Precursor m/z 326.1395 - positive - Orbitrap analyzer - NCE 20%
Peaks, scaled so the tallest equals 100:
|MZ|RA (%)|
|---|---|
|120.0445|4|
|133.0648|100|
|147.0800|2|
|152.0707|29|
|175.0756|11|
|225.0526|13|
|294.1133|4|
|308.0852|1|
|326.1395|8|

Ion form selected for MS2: [M+H]+
Top-ranked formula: C19H19NO4
SMILES: COC(=O)c1ccc(NC(=O)CCc2ccc3c(c2)CCO3)cc1
